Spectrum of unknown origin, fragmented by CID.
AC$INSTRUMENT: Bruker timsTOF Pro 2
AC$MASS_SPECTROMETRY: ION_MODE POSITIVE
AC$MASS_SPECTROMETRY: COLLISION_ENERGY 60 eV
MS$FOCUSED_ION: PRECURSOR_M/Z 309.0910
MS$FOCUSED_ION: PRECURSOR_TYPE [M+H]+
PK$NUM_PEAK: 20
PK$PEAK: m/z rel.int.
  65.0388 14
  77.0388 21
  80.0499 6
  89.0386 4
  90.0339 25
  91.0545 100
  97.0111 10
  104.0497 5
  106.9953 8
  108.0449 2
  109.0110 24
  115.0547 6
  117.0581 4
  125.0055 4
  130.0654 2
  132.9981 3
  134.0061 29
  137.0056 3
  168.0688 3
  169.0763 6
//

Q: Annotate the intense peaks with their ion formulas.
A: 109.0110 C6H5S+, 91.0545 C7H7+, 90.0339 C6H4N+
Q: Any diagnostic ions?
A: 91.0545 = benzyl/tropylium; 77.0388 = phenyl
Q: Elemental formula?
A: C14H16N2O4S
Q: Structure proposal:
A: COCc1ccccc1S(=O)(=O)Nc1nocc1C1CC1
